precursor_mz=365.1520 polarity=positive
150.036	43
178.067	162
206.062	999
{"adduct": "[M+H]+", "candidate_formulas": "C19H17FN6O (-0.2 ppm), C16H26FO6P (-1.0 ppm), C20H25ClO4 (+1.6 ppm), C9H23F3N8S2 (+2.2 ppm), C18H21FN2O5 (+3.5 ppm); 88 CHNOPSFCl formulas within 10 ppm", "formula": "C18H21FN2O5", "fragments": "206.062 C11H9FNO2+, 178.067 C10H9FNO+, 150.036 C8H5FNO+", "rdbe": "9", "name": "2-{1-[2-fluoro-5-(2-oxopyrrolidin-1-yl)phenyl]-N-(oxan-4-yl)formamido}acetic acid", "smiles": "O=C(O)CN(C(=O)c1cc(N2CCCC2=O)ccc1F)C1CCOCC1", "instrument": "Bruker timsTOF Pro 2", "collision_energy": "40 eV", "ccs": "181.1"}
